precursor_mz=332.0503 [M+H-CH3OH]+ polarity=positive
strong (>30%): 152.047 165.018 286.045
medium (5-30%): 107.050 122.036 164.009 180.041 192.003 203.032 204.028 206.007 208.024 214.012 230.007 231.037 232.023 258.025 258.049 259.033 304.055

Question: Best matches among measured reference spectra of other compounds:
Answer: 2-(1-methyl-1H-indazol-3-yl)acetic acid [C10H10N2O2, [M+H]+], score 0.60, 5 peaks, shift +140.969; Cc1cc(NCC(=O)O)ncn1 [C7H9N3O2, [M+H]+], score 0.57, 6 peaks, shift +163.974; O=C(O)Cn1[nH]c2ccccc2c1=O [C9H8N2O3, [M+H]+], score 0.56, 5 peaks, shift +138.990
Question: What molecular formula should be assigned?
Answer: C16H14FN3O4S
Question: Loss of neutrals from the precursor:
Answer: CO (carbon monoxide) to 304.055; CH2O2 (formic acid (or H2O + CO)) to 286.045
Question: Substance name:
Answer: 2-{3-[4-fluoro-3-(methoxymethyl)-1-benzothiophene-2-amido]-1H-pyrazol-1-yl}acetic acid
Question: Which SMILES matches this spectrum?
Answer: COCc1c(C(=O)Nc2ccn(CC(=O)O)n2)sc2cccc(F)c12
Question: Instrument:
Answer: Bruker timsTOF Pro 2
Question: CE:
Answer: 40 eV
Question: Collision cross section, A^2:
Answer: 166.8
